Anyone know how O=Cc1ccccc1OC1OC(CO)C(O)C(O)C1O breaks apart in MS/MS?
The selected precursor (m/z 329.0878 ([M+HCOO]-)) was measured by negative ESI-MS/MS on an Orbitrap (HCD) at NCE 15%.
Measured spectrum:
121.029 100% <C7H5O2->
44.998 54% <CHO2->
329.088 13%
283.082 4% <C13H15O7->
207.051 2%
